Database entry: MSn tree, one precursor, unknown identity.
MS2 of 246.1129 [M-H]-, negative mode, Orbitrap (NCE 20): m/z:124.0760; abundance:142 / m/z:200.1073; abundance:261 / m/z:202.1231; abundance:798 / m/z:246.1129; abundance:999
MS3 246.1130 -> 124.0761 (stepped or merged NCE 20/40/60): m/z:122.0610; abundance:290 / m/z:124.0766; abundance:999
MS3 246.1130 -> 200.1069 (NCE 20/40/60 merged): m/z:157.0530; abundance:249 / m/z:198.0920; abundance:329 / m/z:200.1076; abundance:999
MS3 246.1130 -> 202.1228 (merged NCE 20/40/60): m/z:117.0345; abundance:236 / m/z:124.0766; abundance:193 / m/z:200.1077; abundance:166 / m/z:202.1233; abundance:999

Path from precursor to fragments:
C14H16NO3- -(C7H6O2)-> C7H10NO-
C14H16NO3- -(CH2O2)-> C13H14NO-
C14H16NO3- -(CO2)-> C13H16NO-
Question: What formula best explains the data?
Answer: C14H17NO3
Question: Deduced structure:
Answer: C(=O)(c1ccccc1)N1CCCCC1(C)C(=O)O
